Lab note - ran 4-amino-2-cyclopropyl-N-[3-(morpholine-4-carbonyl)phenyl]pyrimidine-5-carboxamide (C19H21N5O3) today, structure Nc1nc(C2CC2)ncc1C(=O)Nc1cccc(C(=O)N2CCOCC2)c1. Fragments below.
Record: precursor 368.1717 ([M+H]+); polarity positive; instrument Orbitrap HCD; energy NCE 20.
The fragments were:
162.066 61
281.103 25
290.036 3
368.171 100
